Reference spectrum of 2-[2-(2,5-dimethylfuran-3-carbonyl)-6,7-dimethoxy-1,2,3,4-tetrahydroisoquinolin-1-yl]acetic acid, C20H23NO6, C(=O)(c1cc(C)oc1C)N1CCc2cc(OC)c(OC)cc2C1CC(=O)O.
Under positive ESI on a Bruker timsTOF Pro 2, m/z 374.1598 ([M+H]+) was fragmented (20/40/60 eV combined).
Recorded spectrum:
Dominant: 123.0451 [C7H7O2+] | Intermediate: 192.1032 [C11H14NO2+] 216.1029 [C13H14NO2+] 314.1403 [C18H20NO4+] 356.1501 [C20H22NO5+] | Minor: 81.0344 [C5H5O+] 234.1139 [C13H16NO3+] 374.1603 [C20H24NO6+]
